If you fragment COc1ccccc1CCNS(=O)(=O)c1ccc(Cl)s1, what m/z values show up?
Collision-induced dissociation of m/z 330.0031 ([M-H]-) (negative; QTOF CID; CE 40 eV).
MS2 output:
mass/charge|INTENSITY (%)|Annotation
80.981|100|C4HS-
116.956|60|C4H2ClS-
106.043|23|
294.027|17|C13H12NO3S2-
94.984|16|
159.952|13|C4H2NO2S2-
180.918|13|C4H2ClO2S2-
79.972|6|C4S-
195.932|4|
